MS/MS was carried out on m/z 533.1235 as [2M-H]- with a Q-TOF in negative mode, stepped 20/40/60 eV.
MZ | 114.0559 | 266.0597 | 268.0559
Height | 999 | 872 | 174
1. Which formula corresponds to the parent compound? C13H14ClNO3
2. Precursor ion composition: C26H27Cl2N2O6-
3. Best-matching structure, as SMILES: O=C(O)C1CCN(C(=O)Cc2cccc(Cl)c2)C1
